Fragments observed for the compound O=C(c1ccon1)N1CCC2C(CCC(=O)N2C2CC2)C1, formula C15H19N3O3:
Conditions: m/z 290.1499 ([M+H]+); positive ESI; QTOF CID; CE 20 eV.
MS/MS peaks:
strong (>30%): 152.1074 [C9H14NO+] 290.1506 [C15H20N3O3+]
medium (5-30%): 191.0819 [C10H11N2O2+] 233.0922 [C12H13N2O3+]
weak (<5%): 110.0605 [C6H8NO+] 124.1117 [C8H14N+] 178.1229 [C11H16NO+] 262.1570 [C14H20N3O2+]
Collision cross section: 163.7
